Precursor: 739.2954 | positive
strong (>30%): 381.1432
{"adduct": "[2M+Na]+", "formula": "C19H22N2O5", "precursor_ion": "C38H44N4NaO10+", "fragments": "381.1432 C19H22N2NaO5+", "rdbe": "10", "instrument": "Bruker timsTOF Pro 2", "collision_energy": "20/40/60 eV combined", "ccs": "266.7"}
